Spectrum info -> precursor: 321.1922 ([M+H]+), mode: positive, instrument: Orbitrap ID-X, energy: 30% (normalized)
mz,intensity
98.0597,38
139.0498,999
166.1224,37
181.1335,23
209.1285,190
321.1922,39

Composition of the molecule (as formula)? C16H24N4O3. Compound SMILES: Cn1cc(C(=O)N2CCC(C(=O)N3CCCC3)CC2)c(OC)n1.
